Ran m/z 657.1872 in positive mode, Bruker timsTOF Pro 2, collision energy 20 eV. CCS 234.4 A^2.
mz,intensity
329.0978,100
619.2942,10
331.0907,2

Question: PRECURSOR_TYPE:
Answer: [2M+H]+
Question: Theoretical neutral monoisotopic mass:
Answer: 328.0893
Question: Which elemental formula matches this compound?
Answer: C14H17FN2O4S
